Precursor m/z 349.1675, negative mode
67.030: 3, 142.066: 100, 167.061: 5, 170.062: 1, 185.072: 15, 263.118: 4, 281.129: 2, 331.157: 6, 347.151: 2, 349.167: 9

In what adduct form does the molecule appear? [M-H]-. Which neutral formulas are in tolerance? C14H28Cl2N6 (-1.4 ppm), C20H22N4O2 (+1.4 ppm), C12H26N6O4S (+3.3 ppm); 47 CHNOPSFCl formulas within 10 ppm. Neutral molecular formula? C20H22N4O2. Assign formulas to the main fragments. 331.157 C20H19N4O-, 263.118 C17H15N2O-, 185.072 C11H9N2O-, 167.061 C11H7N2-, 142.066 C10H8N-. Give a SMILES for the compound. C1(Cn2ccnc2)CC(O)C(NC(=O)c2[nH]ccc2-c2ccccc2)C1. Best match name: rac-N-[(1R,2R)-2-hydroxy-4-[(1H-imidazol-1-yl)methyl]cyclopentyl]-3-phenyl-1H-pyrrole-2-carboxamide. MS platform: Bruker timsTOF Pro 2. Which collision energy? 40 eV. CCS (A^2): 194.3.
